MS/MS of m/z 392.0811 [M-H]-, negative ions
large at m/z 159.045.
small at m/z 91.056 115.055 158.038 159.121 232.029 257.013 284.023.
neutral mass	393.0880
candidate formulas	C21H16ClN3O3 (+0.9 ppm), C18H20Cl2F3NO (+2.5 ppm), C14H13ClFN9O2 (+4.8 ppm), C9H18F3N7O3S2 (+4.9 ppm), C14H21ClN3O6P (+6.9 ppm); 169 CHNOPSFCl formulas within 10 ppm
formula	C21H16ClN3O3
precursor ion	C21H15ClN3O3-
smiles	Cc1ccc2oc(C(=O)Nc3ccnn3Cc3ccc(Cl)cc3)cc(=O)c2c1
instrument	Bruker timsTOF Pro 2
collision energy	40 eV
ccs	197.5
